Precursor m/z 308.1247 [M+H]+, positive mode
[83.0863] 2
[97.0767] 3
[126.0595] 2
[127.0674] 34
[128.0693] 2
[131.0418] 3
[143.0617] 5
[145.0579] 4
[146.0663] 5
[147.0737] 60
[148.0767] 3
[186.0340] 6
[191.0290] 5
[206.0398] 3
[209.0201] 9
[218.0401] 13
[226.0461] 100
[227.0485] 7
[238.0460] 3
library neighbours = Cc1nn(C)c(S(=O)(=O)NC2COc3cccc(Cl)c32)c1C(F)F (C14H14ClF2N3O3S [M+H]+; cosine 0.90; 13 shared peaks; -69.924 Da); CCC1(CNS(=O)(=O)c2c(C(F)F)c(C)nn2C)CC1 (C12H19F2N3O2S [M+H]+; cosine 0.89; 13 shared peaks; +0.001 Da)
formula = C12H19F2N3O2S
fragments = 226.0461 C6H10F2N3O2S+; 218.0401 C7H9FN3O2S+; 209.0201 C6H7F2N2O2S+; 191.0290 C6H8FN2O2S+; 186.0340 C6H8N3O2S+; 147.0737 C6H9F2N2+; 145.0579 C6H7F2N2+; 97.0767 C5H9N2+
smiles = Cc1nn(C)c(S(=O)(=O)N2CCCC2(C)C)c1C(F)F
name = 4-(difluoromethyl)-5-[(2,2-dimethylpyrrolidin-1-yl)sulfonyl]-1,3-dimethyl-1H-pyrazole
instrument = Bruker timsTOF Pro 2
collision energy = 40 eV
ccs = 161.2
